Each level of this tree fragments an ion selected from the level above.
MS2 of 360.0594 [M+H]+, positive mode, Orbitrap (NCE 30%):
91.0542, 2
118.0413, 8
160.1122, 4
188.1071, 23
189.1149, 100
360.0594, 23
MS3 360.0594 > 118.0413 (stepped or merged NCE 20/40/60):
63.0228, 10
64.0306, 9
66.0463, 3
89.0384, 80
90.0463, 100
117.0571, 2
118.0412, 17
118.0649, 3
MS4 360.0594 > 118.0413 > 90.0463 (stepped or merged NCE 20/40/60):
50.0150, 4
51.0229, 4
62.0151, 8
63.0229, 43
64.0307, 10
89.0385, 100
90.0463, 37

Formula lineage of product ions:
C18H19BrNO2+ -(C10H13BrNO)-> C8H6O+ -(CO)-> C7H6+
- Determine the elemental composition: C18H18BrNO2
- SMILES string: O=C(c1ccc(COc2ccc(Br)cc2)cc1)N1CCCC1
